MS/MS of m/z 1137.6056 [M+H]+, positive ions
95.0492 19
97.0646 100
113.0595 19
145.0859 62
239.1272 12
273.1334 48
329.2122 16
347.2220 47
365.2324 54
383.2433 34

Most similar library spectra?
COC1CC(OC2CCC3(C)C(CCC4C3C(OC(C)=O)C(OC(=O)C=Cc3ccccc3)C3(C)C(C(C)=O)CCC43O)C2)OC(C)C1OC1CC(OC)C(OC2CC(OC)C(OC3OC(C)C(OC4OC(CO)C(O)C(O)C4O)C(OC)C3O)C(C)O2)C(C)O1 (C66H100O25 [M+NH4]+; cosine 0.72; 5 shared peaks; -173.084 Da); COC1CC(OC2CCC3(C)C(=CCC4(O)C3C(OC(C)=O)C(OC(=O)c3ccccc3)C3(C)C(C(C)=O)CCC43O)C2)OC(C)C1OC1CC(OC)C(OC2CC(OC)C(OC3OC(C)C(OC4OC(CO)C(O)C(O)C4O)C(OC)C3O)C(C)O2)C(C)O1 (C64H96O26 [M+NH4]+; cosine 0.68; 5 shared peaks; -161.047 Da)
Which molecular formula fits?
C55H92O24
Compound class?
Lipids and lipid-like molecules > Steroids and steroid derivatives > Steroidal glycosides
Biosynthetic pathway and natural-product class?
Terpenoids > Steroids
Groups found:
alcohol, methoxy, glycoside, steroid-type tetracycle
Can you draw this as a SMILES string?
COC1CC(OC2CCC3(C)C(=CCC4(O)C3C(O)C(O)C3(C)C(C(C)O)CCC43O)C2)OC(C)C1OC1CC(OC)C(OC2CC(OC)C(OC3OC(C)C(OC4OC(CO)C(O)C(O)C4O)C(OC)C3O)C(C)O2)C(C)O1
MS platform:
Orbitrap ID-X
Energy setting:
NCE 15
